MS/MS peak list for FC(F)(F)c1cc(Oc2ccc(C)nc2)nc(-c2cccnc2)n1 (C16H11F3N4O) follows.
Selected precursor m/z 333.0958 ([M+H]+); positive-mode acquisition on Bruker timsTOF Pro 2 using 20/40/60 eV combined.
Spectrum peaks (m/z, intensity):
intense, over 30%: 333.097 [C16H12F3N4O+]
moderate, 5 to 30%: 105.045 224.044 [C10H5F3N3+] 92.050 [C6H6N+] 78.034 [C5H4N+] 135.056
faint, up to 5%: 110.061 [C6H8NO+] 198.041 106.029 [C6H4NO+] 305.101 [C15H12F3N4+] 199.046 80.050 [C5H6N+]
CCS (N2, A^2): 179.3
